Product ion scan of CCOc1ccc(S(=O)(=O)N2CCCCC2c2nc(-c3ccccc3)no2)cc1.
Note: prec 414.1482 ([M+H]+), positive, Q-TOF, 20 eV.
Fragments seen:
268.101, 100 C13H18NO3S+
185.027, 7 C8H9O3S+
